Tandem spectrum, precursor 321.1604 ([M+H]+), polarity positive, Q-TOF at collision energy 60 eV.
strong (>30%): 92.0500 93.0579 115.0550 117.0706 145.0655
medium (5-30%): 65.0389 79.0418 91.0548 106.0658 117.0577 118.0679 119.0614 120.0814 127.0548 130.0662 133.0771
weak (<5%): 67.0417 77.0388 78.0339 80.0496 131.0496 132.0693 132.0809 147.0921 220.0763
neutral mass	320.1525
formula	C20H20N2O2
fragments	145.0655 C10H9O+; 117.0706 C9H9+; 115.0550 C9H7+; 93.0579 C6H7N+; 92.0500 C6H6N+
name	2-(1-benzofuran-2-yl)-N-cyclopropyl-N-[(pyridin-3-yl)methyl]propanamide
smiles	C(C)(C(=O)N(Cc1cccnc1)C1CC1)c1cc2ccccc2o1
